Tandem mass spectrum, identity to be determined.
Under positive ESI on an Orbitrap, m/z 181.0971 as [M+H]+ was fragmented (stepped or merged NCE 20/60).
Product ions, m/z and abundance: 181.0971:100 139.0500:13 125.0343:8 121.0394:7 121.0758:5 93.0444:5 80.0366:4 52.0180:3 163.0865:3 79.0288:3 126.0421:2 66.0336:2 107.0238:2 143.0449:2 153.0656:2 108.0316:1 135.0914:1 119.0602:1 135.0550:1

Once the [M+H]+ adduct is accounted for, M = 181.0971 - 1.0073 = 180.0898 Da.
Of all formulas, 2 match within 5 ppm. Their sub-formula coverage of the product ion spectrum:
C9H12N2O2 -0.3 ppm, 98%
C4H13ClN6 +4.5 ppm, 0%
Checked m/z 121.0758 again - fits C7H9N2+ under C9H12N2O2, nothing fits under C4H13ClN6.
Highest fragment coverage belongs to C9H12N2O2, which deviates by -0.3 ppm and has RDBE 5.
Observed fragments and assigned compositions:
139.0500 C6H7N2O2+, loss of C3H6
125.0343 C5H5N2O2+, loss of C4H8
121.0758 C7H9N2+, loss of C2H4O2
121.0394 C6H5N2O+, loss of C3H8O
93.0444 C5H5N2+, loss of C4H8O2
80.0366 C4H4N2+, loss of C5H9O2
Solution: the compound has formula C9H12N2O2 and SMILES CC1CCc2nc(C(=O)O)cn2C1.
